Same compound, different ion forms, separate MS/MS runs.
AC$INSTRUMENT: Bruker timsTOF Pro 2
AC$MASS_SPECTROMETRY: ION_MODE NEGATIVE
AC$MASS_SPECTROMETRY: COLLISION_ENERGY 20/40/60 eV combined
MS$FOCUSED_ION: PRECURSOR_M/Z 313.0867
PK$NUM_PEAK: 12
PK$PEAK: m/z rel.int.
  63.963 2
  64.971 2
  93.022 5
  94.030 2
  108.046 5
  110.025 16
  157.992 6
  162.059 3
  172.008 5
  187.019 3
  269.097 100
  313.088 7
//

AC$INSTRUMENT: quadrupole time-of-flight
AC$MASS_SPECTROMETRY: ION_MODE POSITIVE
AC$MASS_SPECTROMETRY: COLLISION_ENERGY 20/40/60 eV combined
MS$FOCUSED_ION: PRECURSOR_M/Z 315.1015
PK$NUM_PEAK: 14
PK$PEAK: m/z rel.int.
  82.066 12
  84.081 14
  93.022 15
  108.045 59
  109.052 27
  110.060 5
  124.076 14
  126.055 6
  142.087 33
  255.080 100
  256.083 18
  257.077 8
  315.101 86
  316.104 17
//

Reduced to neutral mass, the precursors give 314.0940 from 313.0867 as [M-H]-; 314.0942 from 315.1015 as [M+H]+.
formula: C13H18N2O5S
fragments: from the [M+H]+ precursor, 255.080 C11H15N2O3S+; 142.087 C7H12NO2+; 108.045 C6H6NO+; 93.022 C5H3NO+; 84.081 C5H10N+
smiles: n1cc(OC)cc(S(=O)(=O)N2CCCCC2CC(=O)O)c1
